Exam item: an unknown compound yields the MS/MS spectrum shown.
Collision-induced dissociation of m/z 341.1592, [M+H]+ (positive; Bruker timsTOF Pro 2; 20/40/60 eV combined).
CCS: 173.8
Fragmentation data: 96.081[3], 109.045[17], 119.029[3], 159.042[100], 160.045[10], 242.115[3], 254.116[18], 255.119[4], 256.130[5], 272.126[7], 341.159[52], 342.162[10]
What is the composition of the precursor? C16H20F3N4O+
Molecular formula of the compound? C16H19F3N4O
Proper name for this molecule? 3-[(1H-1,2,3-triazol-1-yl)methyl]-1-{[3-(trifluoromethyl)phenyl]methyl}piperidin-3-ol
What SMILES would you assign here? C(F)(F)(F)c1cccc(CN2CCCC(O)(Cn3ccnn3)C2)c1
